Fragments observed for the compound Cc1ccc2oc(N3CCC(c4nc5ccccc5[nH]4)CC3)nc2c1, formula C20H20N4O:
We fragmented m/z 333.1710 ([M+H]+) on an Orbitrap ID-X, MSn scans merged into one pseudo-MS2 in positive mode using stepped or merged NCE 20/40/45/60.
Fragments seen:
65.0385 (2)(C5H5+) 92.0494 (3)(C6H6N+) 95.0491 (4) 103.0416 (3)(C7H5N+) 119.0603 (3)(C7H7N2+) 131.0603 (6)(C8H7N2+) 132.0682 (3)(C8H8N2+) 156.0681 (14)(C10H8N2+) 157.0760 (7)(C10H9N2+) 159.0916 (7)(C10H11N2+) 161.0709 (7)(C9H9N2O+) 168.0682 (10)(C11H8N2+) 169.0760 (38)(C11H9N2+) 170.0839 (14)(C11H10N2+) 171.0917 (4)(C11H11N2+) 182.0839 (3)(C12H10N2+) 183.0917 (13)(C12H11N2+) 185.1073 (100)(C12H13N2+) 333.1710 (62)(C20H21N4O+)
